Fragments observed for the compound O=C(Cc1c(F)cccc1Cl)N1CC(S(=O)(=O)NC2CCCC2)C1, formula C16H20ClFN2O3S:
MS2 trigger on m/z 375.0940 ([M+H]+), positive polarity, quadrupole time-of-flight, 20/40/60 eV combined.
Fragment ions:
> 30 %: [124.113 143.006 [C7H5ClF+] 375.094 [C16H21ClFN2O3S+]]
5–30 %: [98.097 137.039 205.101 307.032 [C11H13ClFN2O3S+]]
≤ 5 %: [107.030 [C7H4F+] 112.113 126.129 141.140 188.028 [C8H8ClFNO+] 311.133]
